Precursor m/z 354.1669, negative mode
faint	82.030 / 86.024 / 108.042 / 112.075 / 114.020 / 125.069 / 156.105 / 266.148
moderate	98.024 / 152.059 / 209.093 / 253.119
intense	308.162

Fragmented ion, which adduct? [M+HCOO]-
MONOISOTOPIC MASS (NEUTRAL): 309.1689
Formulas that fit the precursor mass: C15H23N3O4 (-0.5 ppm), C14H26F2NO2P (+5.7 ppm), C11H27N5OS2 (+9.7 ppm); 21 CHNOPSFCl formulas within 10 ppm
Formula: C15H23N3O4
Elucidated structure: CCc1noc(C)c1NC(=O)N1CC(C)OC2(CCOC2)C1
Instrument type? Bruker timsTOF Pro 2
Energy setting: 20 eV
CCS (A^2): 257.1
